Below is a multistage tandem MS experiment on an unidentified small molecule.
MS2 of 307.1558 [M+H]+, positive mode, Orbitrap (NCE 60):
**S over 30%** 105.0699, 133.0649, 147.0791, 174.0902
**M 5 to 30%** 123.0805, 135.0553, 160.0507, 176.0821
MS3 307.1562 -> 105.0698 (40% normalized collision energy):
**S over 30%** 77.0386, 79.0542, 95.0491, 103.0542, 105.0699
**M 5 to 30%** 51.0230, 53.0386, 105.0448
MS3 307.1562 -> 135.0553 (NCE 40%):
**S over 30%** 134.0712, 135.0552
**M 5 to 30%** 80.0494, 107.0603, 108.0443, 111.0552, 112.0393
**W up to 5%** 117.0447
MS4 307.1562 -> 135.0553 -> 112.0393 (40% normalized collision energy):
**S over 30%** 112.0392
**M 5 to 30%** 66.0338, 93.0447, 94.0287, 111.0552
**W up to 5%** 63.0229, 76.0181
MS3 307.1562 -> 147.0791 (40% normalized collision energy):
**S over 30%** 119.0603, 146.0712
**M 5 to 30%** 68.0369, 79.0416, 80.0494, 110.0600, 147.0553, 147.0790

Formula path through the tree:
C18H19N4O+ -(C10H10N4O)-> C8H9+
Formula	C18H18N4O
Smiles	c1cc(NC(=O)c2cc(C)ccc2C)cnc1-n1ccnc1C
